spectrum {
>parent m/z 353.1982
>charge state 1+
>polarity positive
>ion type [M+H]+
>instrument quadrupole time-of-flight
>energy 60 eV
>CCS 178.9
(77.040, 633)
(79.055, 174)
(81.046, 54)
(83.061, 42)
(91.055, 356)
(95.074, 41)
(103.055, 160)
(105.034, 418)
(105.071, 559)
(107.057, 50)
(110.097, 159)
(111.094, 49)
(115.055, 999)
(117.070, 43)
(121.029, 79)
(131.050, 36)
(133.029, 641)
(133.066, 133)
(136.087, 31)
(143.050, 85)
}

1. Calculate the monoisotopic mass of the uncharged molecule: 352.1899
2. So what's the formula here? C20H24N4O2
3. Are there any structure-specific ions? 105.034 = benzoyl; 77.040 = phenyl
4. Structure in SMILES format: CN(Cc1ncccn1)C1CCN(C(=O)c2ccccc2OC2CC2)C1
